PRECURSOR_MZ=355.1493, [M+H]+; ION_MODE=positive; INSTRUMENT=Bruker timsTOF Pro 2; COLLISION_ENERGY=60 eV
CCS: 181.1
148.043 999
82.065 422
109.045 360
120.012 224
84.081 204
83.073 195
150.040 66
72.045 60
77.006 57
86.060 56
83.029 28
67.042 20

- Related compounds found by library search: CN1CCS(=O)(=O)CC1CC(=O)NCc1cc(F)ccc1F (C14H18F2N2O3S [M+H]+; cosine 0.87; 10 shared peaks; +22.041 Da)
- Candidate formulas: C17H23FN2O3S (+1.9 ppm), C15H28FO4PS (-2.7 ppm), C16H28ClFO3S (-3.2 ppm), C9H20ClFN10O2 (-6.5 ppm), C9H22ClF3N6O3 (+7.4 ppm); 77 CHNOPSFCl formulas within 10 ppm
- Neutral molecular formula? C17H23FN2O3S
- Which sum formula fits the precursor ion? C17H24FN2O3S+
- Any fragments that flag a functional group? 109.045 = fluorobenzyl
- Structure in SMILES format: CN1CCS(=O)(=O)CC1CC(=O)N(Cc1ccccc1F)C1CC1
